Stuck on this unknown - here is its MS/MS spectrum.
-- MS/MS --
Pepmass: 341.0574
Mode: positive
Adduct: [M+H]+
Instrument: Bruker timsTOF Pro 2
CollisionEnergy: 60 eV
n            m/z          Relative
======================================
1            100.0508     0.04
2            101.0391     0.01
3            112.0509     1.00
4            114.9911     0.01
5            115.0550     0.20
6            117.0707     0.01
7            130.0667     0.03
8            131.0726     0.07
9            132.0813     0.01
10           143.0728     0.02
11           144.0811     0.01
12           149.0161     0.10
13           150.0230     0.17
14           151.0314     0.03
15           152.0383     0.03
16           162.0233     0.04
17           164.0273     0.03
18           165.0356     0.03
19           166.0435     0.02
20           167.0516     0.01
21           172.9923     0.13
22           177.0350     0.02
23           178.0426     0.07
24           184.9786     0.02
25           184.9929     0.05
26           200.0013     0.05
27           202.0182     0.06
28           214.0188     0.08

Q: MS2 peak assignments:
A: 172.9923 C8H7Cl2+, 150.0230 C9H7Cl+, 149.0161 C9H6Cl+, 115.0550 C9H7+, 112.0509 C4H6N3O+
Q: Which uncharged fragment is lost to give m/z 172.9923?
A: C6H8N4O2
Q: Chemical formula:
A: C14H14Cl2N4O2
Q: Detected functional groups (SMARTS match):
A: amide; benzene ring; aryl chloride
Q: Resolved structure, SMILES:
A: c1(Cl)cc(Cl)cc2c1CCN(C(=O)Cn1ncn(C)c1=O)C2
